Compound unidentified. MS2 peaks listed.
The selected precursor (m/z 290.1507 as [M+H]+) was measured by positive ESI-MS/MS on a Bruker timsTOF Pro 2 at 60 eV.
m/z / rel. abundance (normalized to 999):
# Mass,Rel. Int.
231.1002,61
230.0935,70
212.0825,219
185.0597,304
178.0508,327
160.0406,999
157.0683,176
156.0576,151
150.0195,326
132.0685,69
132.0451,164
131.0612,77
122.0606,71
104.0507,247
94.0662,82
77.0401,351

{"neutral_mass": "289.1426", "precursor_ion": "C15H20N3O3+", "fragments": "185.0597 C12H9O2+, 178.0508 C9H8NO3+, 160.0406 C9H6NO2+, 150.0195 C7H4NO3+, 77.0401 C6H5+", "formula": "C15H19N3O3", "rdbe": "8", "groups": "amide, lactam, primary amine, pyrrolidine, furan", "smiles": "NC12CCC1CN(C(=O)c1coc3c1C(=O)NCCC3)C2"}
